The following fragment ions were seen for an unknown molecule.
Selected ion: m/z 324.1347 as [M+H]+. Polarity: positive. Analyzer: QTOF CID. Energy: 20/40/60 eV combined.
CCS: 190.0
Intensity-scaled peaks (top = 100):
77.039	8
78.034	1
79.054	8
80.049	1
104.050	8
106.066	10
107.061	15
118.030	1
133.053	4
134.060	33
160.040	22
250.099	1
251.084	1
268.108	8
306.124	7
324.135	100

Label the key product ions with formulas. 160.040 C9H6NO2+; 134.060 C8H8NO+; 107.061 C6H7N2+; 106.066 C7H8N+; 104.050 C7H6N+
What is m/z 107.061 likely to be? C6H7N2+
Formula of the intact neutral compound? C18H17N3O3
Proposed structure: CCC(=O)Nc1ccc(NC(=O)c2cc3nc(C)ccc3o2)cc1
